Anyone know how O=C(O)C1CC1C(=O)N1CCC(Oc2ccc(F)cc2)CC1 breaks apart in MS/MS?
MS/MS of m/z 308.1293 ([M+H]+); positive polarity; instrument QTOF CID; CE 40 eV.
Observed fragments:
> 81.058,0.06 = C5H7N+
> 82.066,0.08 = C5H8N+
> 84.082,1.00 = C5H10N+
> 85.029,0.06 = C4H5O2+
> 95.014,0.11
> 95.030,0.07 = C6H4F+
> 109.049,0.08
> 110.061,0.16
> 113.024,0.21 = C5H5O3+
> 122.097,0.11
> 123.063,0.08
> 123.105,0.09 = C8H13N+
> 124.040,0.35
> 125.041,0.20 = C7H6FO+
> 150.092,0.13 = C9H12NO+
> 151.056,0.20 = C9H8FO+
> 178.087,0.08
> 179.091,0.07
> 194.063,0.12 = C10H9FNO2+
> 290.120,0.13 = C16H17FNO3+
